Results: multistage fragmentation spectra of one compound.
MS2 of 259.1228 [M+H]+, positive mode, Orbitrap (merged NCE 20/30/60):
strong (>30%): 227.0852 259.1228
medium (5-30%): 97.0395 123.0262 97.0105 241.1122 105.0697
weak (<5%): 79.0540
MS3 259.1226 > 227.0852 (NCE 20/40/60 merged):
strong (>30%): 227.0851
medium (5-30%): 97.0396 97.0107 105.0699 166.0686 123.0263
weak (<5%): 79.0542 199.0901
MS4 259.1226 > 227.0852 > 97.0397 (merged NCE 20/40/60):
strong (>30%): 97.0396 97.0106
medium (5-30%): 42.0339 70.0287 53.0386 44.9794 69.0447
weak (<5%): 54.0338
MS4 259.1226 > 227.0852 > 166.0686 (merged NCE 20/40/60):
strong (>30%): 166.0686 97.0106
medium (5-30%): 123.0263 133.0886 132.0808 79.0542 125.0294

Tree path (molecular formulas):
C10H19N4O2S+ -(H4N2)-> C10H15N2O2S+ -(C6H10OS)-> C4H5N2O+
C10H19N4O2S+ -(H4N2)-> C10H15N2O2S+ -(CH3NO2)-> C9H12NS+
1. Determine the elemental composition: C10H18N4O2S
2. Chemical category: Organoheterocyclic compounds / Biotin and derivatives
3. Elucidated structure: NNC(=O)CCCCC1SCC2NC(=O)NC21
